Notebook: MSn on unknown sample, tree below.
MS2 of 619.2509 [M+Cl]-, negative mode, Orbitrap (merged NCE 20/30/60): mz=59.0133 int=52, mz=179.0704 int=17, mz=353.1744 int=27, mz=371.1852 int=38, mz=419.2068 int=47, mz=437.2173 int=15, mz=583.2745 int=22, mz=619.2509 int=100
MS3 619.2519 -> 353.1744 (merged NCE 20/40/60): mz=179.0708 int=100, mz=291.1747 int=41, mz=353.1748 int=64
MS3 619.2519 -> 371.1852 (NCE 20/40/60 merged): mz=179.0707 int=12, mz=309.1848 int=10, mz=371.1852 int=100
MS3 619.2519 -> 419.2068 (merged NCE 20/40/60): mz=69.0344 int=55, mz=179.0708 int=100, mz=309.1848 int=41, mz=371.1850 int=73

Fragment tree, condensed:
C29H44ClO12- -(C6H13ClO5)-> C23H31O7-
formula: C29H44O12
np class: Terpenoids / Steroids / Cardenolides
name: ouabain
smiles: CC1OC(OC2CC(O)C3(CO)C4C(O)CC5(C)C(C6=CC(=O)OC6)CCC5(O)C4CCC3(O)C2)C(O)C(O)C1O
